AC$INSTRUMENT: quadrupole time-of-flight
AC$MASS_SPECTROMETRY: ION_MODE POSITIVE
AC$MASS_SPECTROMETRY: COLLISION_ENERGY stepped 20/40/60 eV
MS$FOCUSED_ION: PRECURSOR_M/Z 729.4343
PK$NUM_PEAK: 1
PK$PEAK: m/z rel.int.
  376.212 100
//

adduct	[2M+Na]+
formula	C20H27N5O
fragments	376.212 C20H27N5NaO+
